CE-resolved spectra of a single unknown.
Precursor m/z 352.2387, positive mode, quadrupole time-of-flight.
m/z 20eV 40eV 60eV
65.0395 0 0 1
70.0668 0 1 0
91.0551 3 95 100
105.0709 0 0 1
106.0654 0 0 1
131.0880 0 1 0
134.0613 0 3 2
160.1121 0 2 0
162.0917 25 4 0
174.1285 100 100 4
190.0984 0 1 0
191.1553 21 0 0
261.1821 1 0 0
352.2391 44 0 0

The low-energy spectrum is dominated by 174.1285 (C12H16N+), the high-energy spectrum by 91.0551 (C7H7+).
Adduct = [M+H]+
Fragments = 191.1553 C12H19N2+; 174.1285 C12H16N+; 162.0917 C10H12NO+; 91.0551 C7H7+
Formula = C22H29N3O
Smiles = c1ccc(CN2CCCC(NC3CCCOC3c3ccncc3)C2)cc1
